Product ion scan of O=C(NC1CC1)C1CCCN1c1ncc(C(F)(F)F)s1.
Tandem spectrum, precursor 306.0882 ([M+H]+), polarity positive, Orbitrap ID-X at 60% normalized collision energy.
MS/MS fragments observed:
ABUNDANT (30-100%): 196.9991	221.0356 [C8H8F3N2S+]
LESS ABUNDANT (5-30%): 53.0386 [C4H5+]	68.0494 [C4H6N+]	153.9932 [C4H3F3NS+]	194.0246 [C7H7F3NS+]	204.0091 [C8H5F3NS+]	206.0121 [C7H5F3N2S+]
LOW ABUNDANCE (0-5%): 169.0041 [C4H4F3N2S+]	184.0038	192.0089 [C7H5F3NS+]	193.0042 [C6H4F3N2S+]
